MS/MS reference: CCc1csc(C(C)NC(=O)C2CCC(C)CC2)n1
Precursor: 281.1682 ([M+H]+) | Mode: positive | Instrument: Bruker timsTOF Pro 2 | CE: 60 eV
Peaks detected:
data <- data.frame(masses = c(125.030, 140.054, 87.027, 97.102, 85.012, 70.996, 114.038, 72.004),
  heights = c(1.00, 0.60, 0.09, 0.06, 0.06, 0.06, 0.04, 0.04))
CCS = 170.7
